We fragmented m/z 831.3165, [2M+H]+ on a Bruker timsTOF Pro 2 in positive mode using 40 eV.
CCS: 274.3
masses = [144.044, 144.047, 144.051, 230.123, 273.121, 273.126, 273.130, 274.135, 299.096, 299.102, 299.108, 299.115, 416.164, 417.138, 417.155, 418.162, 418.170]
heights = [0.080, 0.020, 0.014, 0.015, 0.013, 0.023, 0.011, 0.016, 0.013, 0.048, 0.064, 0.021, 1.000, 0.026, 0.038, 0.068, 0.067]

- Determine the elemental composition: C21H25N3O4S
- Determine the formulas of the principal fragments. 416.164 C21H26N3O4S+
- Structure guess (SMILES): O=C(c1cc2ccccc2[nH]1)N1CCN(C(=O)C2CC23CCS(=O)(=O)CC3)CC1
- Exam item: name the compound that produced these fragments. 1-[4-(1H-indole-2-carbonyl)piperazine-1-carbonyl]-6lambda6-thiaspiro[2.5]octane-6,6-dione
